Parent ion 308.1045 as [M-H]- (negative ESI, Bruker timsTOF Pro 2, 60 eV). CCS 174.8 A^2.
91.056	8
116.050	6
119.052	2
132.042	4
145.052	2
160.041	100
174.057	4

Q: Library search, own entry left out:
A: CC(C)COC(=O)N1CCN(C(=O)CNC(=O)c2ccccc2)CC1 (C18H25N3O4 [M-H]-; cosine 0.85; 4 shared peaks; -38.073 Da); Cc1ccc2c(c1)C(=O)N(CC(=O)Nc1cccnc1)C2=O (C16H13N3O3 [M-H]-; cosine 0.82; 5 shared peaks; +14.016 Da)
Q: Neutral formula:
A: C17H15N3O3
Q: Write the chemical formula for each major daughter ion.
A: 174.057 C10H8NO2-, 160.041 C9H6NO2-, 116.050 C8H6N-, 91.056 C7H7-
Q: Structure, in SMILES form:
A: Cc1ccc2c(c1)C(=O)N(CC(=O)Nc1cnccc1C)C2=O
